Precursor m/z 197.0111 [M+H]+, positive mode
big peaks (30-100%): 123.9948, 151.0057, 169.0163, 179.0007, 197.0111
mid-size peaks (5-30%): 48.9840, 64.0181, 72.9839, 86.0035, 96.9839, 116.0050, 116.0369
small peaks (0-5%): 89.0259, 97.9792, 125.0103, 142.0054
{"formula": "C8H5ClN2O2", "fragments": "179.0007 C8H4ClN2O+; 169.0163 C7H6ClN2O+; 151.0057 C7H4ClN2+", "smiles": "O=C(O)c1ncn2cc(Cl)ccc12", "instrument": "Orbitrap ID-X, MSn scans merged into one pseudo-MS2", "collision_energy": "NCE 20/40/45/60 merged"}
